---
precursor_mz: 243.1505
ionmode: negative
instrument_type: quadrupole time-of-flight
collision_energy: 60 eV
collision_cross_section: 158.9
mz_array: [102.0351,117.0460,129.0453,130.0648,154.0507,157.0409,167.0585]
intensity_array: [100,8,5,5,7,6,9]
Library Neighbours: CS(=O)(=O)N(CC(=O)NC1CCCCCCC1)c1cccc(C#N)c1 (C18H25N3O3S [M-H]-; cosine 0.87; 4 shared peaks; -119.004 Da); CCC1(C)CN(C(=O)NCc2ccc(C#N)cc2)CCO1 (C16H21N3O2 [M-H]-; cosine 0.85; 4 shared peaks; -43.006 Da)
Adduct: [M-H]-
Neutral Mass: 244.1576
Candidate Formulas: C15H20N2O (+0.9 ppm), C12H21FN2O2 (-3.8 ppm), C13H25O2P (-5.9 ppm), C14H25ClO (-6.6 ppm), C8H17FN8 (+7.2 ppm); 6 CHNOPSFCl formulas within 10 ppm
Formula: C15H20N2O
Fragments: 157.0409 C9H5N2O-, 130.0648 C9H8N-, 129.0453 C8H5N2-
Smiles: Cc1[nH]c2ccccc2c1NC(=O)CCC(C)C
Name: 4-methyl-N-(2-methyl-1H-indol-3-yl)pentanamide
